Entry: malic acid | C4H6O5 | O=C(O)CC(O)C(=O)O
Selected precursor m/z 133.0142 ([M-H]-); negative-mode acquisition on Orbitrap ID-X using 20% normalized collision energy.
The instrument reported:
```
moz:115.003 rel_int:999 annotation:C4H3O4-
moz:71.013 rel_int:493 annotation:C3H3O2-
moz:133.013 rel_int:385
moz:72.992 rel_int:102 annotation:C2HO3-
moz:89.024 rel_int:74 annotation:C3H5O3-
moz:43.018 rel_int:47 annotation:C2H3O-
```
